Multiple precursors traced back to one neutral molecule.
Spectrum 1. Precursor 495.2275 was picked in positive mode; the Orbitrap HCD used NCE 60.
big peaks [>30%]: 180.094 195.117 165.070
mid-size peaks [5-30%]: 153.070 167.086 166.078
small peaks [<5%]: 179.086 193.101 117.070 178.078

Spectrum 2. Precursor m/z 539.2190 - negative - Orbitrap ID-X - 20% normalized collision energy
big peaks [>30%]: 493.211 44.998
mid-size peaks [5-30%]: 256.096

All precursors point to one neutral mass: 494.2202 from 495.2275 as [M+H]+; 494.2208 from 539.2190 as [M+HCOO]-.
FORMULA	C31H30N2O4
FRAGMENTS	from the [M+H]+ precursor, 195.117 C15H15+, 193.101 C15H13+, 180.094 C14H12+, 179.086 C14H11+, 117.070 C9H9+
SMILES	Cc1ccc(C(NC(=O)Cc2ccc3oc(C(O)c4c(C)noc4C)cc3c2)c2ccccc2)c(C)c1
